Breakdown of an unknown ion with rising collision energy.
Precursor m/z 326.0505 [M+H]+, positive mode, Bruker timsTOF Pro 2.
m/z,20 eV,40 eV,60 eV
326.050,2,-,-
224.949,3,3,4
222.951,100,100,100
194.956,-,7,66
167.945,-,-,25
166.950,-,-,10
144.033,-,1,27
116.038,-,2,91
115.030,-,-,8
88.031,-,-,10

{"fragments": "222.951 C8H4BrN2O+, 194.956 C7H4BrN2+, 144.033 C8H4N2O+, 116.038 C7H4N2+", "formula": "C13H16BrN3O2", "smiles": "n1cc(C(=O)NCC(O)C(C)C)c2c(Br)cccn12", "name": "4-bromo-N-(2-hydroxy-3-methylbutyl)pyrazolo[1,5-a]pyridine-3-carboxamide"}
